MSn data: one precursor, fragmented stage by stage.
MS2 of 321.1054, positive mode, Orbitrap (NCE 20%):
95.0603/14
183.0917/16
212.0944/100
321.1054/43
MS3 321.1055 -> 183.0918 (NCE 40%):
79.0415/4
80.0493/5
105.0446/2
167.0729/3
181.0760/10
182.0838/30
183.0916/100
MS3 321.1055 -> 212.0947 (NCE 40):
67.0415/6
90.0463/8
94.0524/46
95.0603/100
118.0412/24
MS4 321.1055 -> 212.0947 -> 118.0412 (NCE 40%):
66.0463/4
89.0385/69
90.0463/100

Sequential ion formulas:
C19H17N2OS+ -(C7H6OS)-> C12H11N2+
C19H17N2OS+ -(C6H5S)-> C13H12N2O+ -(C5H6N2)-> C8H6O+
- How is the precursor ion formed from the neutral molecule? [M+H]+
- Anyone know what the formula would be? C19H16N2OS
- Propose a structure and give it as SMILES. c1cccc(SC(C(=O)Nc2ccncc2)c2ccccc2)c1
- What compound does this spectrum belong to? 2-phenyl-2-(phenylsulfanyl)-N-(pyridin-4-yl)acetamide
